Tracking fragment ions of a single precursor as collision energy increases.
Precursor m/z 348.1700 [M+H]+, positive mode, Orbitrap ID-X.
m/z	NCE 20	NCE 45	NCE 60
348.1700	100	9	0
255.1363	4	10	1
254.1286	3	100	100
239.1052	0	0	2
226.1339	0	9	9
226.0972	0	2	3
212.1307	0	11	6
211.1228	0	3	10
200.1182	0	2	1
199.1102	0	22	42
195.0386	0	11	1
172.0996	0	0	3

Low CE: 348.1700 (C21H22N3O2+) most intense. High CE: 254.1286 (C15H16N3O+) most intense.
Fragments	254.1286 C15H16N3O+, 199.1102 C12H13N3+
Formula	C21H21N3O2
Smiles	C(=O)(Nc1cccc(-c2cnc3n2CCC3)c1)C(C)Oc1ccccc1
